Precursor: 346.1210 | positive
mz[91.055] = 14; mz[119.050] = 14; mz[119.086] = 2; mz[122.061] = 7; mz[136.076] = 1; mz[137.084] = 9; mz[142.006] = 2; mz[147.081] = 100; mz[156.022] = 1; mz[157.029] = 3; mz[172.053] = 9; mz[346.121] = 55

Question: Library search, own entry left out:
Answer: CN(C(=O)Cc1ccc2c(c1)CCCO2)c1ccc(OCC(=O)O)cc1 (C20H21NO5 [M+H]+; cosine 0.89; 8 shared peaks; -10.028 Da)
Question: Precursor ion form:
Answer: [M+H]+
Question: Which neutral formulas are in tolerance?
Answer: C14H23ClF3NOS (-1.1 ppm), C19H20ClNO3 (+1.6 ppm), C20H15N3O3 (+6.9 ppm), C12H25ClNO6P (+8.5 ppm); 74 CHNOPSFCl formulas within 10 ppm
Question: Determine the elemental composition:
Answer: C19H20ClNO3
Question: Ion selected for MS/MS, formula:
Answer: C19H21ClNO3+
Question: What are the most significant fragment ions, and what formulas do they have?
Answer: 147.081 C10H11O+; 119.050 C8H7O+; 91.055 C7H7+
Question: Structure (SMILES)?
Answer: COc1ccc(N(C)C(=O)Cc2ccc3c(c2)CCCO3)cc1Cl
Question: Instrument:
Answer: Bruker timsTOF Pro 2
Question: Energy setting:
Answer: 20/40/60 eV combined
Question: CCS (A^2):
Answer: 188.5
